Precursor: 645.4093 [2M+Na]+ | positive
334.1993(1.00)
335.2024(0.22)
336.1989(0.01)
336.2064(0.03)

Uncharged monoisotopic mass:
311.2097
Proposed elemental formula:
C17H29NO4
Which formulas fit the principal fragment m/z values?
334.1993 C17H29NNaO4+
Unsaturation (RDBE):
4
Instrument:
Bruker timsTOF Pro 2
Which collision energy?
20 eV
Collision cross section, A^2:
269.7
